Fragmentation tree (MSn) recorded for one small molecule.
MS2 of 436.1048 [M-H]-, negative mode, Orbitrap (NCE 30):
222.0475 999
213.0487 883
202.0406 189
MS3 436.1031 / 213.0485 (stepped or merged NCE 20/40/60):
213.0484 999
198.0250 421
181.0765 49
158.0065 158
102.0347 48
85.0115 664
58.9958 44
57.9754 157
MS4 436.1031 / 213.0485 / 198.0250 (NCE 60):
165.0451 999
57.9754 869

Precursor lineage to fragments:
C22H16F2N5OS-, minus C10H7F2N3O gives C12H9N2S-, minus CH3 gives C11H6N2S-
Elemental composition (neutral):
C22H17F2N5OS
Compound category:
Phenylpropanes
Elucidated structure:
CC(c1nc(-c2ccc(C#N)cc2)cs1)C(O)(Cn1cncn1)c1cc(F)ccc1F
Name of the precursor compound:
Isavuconazole
